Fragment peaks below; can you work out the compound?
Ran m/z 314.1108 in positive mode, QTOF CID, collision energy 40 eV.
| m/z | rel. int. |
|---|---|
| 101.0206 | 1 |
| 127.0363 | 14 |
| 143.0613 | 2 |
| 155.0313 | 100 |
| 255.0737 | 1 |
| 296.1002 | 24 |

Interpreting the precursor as [M+H]+ gives M = 314.1108 - 1.0073, i.e. 313.1035 Da.
For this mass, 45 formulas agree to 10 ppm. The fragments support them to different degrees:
C12H11N9O2 -0.2 ppm, 100%
C14H14F3N3O2 -0.9 ppm, 100%
C9H20N3O7P -1.2 ppm, 100%
C17H13F2N3O +2.7 ppm, 100%
C11H15N5O6 +4.1 ppm, 100%
The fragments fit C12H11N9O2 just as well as C17H13F2N3O, but the true formula is C17H13F2N3O (+2.7 ppm, RDBE 12).
The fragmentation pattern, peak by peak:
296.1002 C17H12F2N3+, loss of water (H2O)
155.0313 C8H5F2O+, loss of C9H9N3
127.0363 C7H5F2+, loss of C10H9N3O
Fragment-to-structure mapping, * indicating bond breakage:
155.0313 *C(=O)c1cc(F)c(C)cc1F
127.0363 *c1cc(F)c(C)cc1F
Output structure Cc1cc(F)c(C(=O)Nc2ccccc2-c2ncc[nH]2)cc1F, formula C17H13F2N3O.
